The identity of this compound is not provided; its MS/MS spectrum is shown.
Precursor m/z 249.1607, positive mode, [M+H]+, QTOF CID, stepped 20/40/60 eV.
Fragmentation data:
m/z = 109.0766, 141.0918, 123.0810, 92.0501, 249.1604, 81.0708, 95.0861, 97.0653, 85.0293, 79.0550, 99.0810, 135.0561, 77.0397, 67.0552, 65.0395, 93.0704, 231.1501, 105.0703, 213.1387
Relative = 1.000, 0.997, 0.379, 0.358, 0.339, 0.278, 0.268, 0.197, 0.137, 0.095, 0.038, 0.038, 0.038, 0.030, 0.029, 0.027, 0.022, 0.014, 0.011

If [M+H]+ is correct, the neutral compound is 249.1607 - 1.0073 = 248.1534 Da.
10 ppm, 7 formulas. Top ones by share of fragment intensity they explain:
C11H21FN2O3 -0.8 ppm, 38%
C12H25O3P -2.9 ppm, 38%
C14H20N2O2 +3.8 ppm, 87%
C11H24N2O2S -9.8 ppm, 38%
The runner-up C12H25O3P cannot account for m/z 92.0501, which C14H20N2O2 explains as C6H6N+.
C14H20N2O2 was retained as the molecular formula: +3.8 ppm, RDBE 6, best fragment agreement.
Going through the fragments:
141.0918 C8H13O2+, loss of C6H8N2
123.0810 C8H11O+, loss of C6H10N2O
109.0766 C6H9N2+, loss of C8H12O2
92.0501 C6H6N+, loss of C8H15NO2
81.0708 C6H9+, loss of C8H12N2O2
Fragment-to-structure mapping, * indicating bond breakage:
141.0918 *C(=O)CCC1CCCCO1
109.0766 *Nc1ccc(C)cn1
92.0501 *c1ccc(C)cn1
Identified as Cc1ccc(NC(=O)CCC2CCCCO2)nc1 (molecular formula C14H20N2O2).
